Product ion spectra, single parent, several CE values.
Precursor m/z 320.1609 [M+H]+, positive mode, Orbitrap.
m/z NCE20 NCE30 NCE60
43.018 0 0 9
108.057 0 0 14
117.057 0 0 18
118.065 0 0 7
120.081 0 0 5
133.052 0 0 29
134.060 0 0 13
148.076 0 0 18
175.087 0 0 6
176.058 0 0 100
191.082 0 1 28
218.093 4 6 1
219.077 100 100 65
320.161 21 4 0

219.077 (C11H11N2O3+) dominates at low energy and 176.058 (C9H8N2O2+) at high energy.
1. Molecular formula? C16H21N3O4
2. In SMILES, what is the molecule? COc1ccc(C(=O)NC2(C)CCOC2)cc1N1CCNC1=O
